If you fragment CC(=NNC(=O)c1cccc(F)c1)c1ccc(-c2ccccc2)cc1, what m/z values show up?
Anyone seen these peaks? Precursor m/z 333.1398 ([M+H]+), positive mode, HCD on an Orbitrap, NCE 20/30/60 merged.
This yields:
[123.024=21; 152.062=500; 153.070=548; 169.065=38; 181.076=22; 194.096=999; 333.140=485]
